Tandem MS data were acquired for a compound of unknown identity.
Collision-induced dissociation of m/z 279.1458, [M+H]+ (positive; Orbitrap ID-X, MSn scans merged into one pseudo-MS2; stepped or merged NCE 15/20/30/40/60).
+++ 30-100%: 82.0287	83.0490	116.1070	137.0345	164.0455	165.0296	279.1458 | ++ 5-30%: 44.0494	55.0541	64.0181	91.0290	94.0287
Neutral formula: C13H18N4O3. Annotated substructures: amide; urea; pyridine. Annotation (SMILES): CN(CC1CCOC1)C(=O)Nc1cccc(C(N)=O)n1.
